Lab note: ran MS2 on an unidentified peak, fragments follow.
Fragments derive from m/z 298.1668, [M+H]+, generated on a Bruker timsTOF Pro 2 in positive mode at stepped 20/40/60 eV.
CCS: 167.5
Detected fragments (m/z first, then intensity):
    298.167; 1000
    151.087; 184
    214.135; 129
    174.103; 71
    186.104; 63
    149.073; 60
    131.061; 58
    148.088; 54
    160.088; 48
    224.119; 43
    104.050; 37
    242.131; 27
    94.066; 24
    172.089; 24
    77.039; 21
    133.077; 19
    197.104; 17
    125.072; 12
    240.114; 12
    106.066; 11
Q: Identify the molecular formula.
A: C16H19N5O
Q: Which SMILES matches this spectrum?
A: Cc1cc(C)c(C#N)c(N2CCCC(c3nc(C)no3)C2)n1
